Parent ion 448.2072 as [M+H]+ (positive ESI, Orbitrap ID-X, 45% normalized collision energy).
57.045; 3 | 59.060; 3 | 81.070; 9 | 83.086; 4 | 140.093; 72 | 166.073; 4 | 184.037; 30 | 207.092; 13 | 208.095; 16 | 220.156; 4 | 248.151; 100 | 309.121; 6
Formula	C21H24F3N7O
Fragments	248.151 C12H18N5O+; 184.037 C9H5F3N+; 140.093 C5H10N5+
Rdbe	12
Smiles	CNc1nc(C)nc(NC2CCCC(C(=O)NCc3ccc(C#N)cc3C(F)(F)F)C2)n1
